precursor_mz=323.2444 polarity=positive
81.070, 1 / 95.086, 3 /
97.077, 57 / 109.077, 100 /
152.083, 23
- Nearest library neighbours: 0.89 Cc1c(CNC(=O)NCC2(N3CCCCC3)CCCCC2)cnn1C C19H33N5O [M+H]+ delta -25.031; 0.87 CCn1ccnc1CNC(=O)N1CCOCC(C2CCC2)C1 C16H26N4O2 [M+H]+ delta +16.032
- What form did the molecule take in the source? [M+H]+
- Monoisotopic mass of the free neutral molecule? 322.2369
- What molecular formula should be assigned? C17H30N4O2
- Present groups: urea, pyrazole
- Structure, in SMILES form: CCC(CC)C1CC(NC(=O)NCc2cnn(C)c2C)CCO1
- MS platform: Bruker timsTOF Pro 2
- Collision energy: 40 eV
- CCS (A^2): 191.5
